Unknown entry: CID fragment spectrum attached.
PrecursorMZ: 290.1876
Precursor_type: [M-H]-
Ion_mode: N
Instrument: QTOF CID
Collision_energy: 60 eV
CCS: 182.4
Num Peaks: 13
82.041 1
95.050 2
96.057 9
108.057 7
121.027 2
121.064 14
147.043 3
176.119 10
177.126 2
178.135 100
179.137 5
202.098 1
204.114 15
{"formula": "C16H25N3O2", "smiles": "O=C(Nc1cc(C2CCCCCC2)[nH]n1)C1CCOCC1"}
